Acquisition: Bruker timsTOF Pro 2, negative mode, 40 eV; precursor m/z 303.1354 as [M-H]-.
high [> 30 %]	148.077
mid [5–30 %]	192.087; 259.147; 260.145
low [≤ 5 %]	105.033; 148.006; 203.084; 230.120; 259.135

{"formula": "C16H20N2O4", "groups": "carboxylic acid, amide, benzene ring, pyrrolidine", "smiles": "CC(=O)NCc1ccc(C(=O)N2CCC(C)(C(=O)O)C2)cc1", "name": "1-[4-(acetamidomethyl)benzoyl]-3-methylpyrrolidine-3-carboxylic acid"}
